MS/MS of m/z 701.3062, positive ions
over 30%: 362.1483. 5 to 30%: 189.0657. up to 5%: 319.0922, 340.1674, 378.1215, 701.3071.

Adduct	[2M+Na]+
Formula	C19H21N3O3
Fragments	362.1483 C19H21N3NaO3+, 189.0657 C10H9N2O2+
Name	2-(3-cyano-4,6-dimethyl-2-oxo-1,2-dihydropyridin-1-yl)-N-(2-propoxyphenyl)acetamide
Smiles	Cc1cc(C)n(CC(=O)Nc2ccccc2OCCC)c(=O)c1C#N
Instrument	Bruker timsTOF Pro 2
Collision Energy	20/40/60 eV combined
Ccs	246.7
